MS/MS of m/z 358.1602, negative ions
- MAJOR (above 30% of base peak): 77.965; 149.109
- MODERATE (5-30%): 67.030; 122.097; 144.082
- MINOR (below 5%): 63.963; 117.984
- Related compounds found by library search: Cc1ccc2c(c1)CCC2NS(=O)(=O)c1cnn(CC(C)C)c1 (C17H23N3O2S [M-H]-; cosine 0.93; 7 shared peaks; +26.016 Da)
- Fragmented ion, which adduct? [M-H]-
- Suggest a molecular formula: C19H25N3O2S
- Predicted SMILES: C1Cc2cc(C)ccc2C1NS(=O)(=O)c1cnn(C2CCCCC2)c1
- Which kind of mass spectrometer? Bruker timsTOF Pro 2
- Energy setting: 60 eV
- Collision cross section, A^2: 195.9
